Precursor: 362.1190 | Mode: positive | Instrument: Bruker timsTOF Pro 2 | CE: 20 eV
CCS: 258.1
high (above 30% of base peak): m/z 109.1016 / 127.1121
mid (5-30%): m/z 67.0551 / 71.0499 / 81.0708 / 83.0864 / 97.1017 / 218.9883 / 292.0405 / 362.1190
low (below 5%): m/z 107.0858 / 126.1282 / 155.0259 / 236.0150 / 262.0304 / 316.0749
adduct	[M+H]+
formula	C16H24ClNO4S
fragments	292.0405 C11H15ClNO4S+; 218.9883 C8H8ClO3S+; 127.1121 C8H15O+; 109.1016 C8H13+; 97.1017 C7H13+; 83.0864 C6H11+; 81.0708 C6H9+; 67.0551 C5H7+
groups	methoxy; sulfonamide; benzene ring; aryl chloride
smiles	COc1cc(C)c(S(=O)(=O)NC2CCOC(C(C)C)C2)cc1Cl
